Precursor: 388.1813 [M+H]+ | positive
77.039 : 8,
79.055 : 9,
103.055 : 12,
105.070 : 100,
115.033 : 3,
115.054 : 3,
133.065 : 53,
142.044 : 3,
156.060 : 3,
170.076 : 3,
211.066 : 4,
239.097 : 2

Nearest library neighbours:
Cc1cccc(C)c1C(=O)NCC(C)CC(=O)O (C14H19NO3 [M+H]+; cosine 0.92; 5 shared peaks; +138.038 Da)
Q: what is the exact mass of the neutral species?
387.1729
Anyone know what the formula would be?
C19H25N5O2S
For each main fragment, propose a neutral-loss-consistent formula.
133.065 C9H9O+, 105.070 C8H9+, 103.055 C8H7+
Inferred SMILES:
CCc1nsc(N2CCCN(C(=O)NC3CCOc4ccccc43)CC2)n1
MS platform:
Bruker timsTOF Pro 2
CE:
60 eV
CCS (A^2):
185.3
